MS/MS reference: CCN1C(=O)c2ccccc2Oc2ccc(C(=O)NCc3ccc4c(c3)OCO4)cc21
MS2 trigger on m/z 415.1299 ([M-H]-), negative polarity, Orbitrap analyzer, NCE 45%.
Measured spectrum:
strong (>30%): 209.0477 [C13H7NO2-] 238.0868 [C15H12NO2-] 256.0975 [C15H14NO3-]
